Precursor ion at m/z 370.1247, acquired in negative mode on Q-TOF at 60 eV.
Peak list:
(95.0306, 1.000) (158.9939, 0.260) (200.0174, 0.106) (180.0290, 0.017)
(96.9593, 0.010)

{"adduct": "[M-H]-", "formula": "C16H22FN3O4S", "fragments": "158.9939 C6H4FO2S-; 95.0306 C6H4F-", "rdbe": "7", "smiles": "CCN(C)C(=O)CNC(=O)C1CCCN1S(=O)(=O)c1ccc(F)cc1"}
